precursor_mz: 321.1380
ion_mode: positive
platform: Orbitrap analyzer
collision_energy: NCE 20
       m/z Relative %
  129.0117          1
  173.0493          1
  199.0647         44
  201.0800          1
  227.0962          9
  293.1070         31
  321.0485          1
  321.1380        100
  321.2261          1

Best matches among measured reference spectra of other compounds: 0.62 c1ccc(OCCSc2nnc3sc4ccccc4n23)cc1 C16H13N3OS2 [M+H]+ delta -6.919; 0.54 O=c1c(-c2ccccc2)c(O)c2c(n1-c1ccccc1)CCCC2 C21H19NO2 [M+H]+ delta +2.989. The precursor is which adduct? [M+H]+. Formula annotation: C15H20N4O2S. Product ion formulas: 293.1070 C13H17N4O2S+, 227.0962 C9H15N4OS+, 199.0647 C7H11N4OS+. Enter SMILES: CCOc1nc(SCCOc2ccccc2)nc(N(C)C)n1.
